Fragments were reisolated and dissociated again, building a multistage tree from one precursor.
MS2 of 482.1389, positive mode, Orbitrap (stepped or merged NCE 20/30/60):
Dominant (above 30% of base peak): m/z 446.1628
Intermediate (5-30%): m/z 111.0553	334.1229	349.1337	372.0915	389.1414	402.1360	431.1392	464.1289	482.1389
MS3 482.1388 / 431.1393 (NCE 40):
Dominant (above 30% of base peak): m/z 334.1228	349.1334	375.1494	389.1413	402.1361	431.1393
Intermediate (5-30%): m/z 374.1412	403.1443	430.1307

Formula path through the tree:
C24H22ClFN5O3+, minus CH4Cl gives C23H18FN5O3+
Question: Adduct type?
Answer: [M+H]+
Question: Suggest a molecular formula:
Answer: C24H21ClFN5O3
Question: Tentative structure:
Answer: COc1ccc(C(O)c2cc(-c3ncnc4cc(N5CCOCC5)ccc34)c(F)cc2Cl)nn1
Question: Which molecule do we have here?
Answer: nedisertib
